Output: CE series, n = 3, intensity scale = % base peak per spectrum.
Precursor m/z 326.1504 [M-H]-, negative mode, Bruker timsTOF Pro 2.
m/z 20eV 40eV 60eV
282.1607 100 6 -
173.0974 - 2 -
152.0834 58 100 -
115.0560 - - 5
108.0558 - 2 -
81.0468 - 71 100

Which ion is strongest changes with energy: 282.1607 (C17H20N3O-) at the low end, 81.0468 (C4H5N2-) at the high end.
Question: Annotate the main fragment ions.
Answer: 282.1607 C17H20N3O-, 152.0834 C7H10N3O-, 81.0468 C4H5N2-
Question: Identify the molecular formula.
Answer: C18H21N3O3
Question: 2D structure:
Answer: N(C(=O)CC1CCc2ccccc2C1)C(C(=O)O)c1ccnn1C
